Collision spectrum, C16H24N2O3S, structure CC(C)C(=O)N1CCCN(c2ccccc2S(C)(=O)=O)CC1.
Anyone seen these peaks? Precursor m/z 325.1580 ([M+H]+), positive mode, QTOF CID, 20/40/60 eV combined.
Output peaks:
325.1582	100
282.1167	14
255.1171	66
246.1729	13
210.0593	9
198.0594	29
184.0435	9
159.1048	5
154.1236	8
128.1080	12
CCS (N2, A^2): 168.6
